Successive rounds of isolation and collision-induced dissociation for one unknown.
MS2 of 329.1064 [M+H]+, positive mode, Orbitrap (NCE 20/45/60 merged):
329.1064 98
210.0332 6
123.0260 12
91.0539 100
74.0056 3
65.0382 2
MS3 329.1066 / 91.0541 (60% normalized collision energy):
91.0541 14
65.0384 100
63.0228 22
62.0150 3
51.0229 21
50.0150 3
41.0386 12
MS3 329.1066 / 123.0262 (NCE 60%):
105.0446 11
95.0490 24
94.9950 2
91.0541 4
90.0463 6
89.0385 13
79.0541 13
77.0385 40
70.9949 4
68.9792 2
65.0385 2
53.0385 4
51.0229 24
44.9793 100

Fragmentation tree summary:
C16H17N4O2S+, minus C9H10N4O2S gives C7H7+
Formula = C16H16N4O2S
Smiles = C12CN(c3nc(C)ns3)CC1C(=O)N(Cc1ccccc1)C2=O
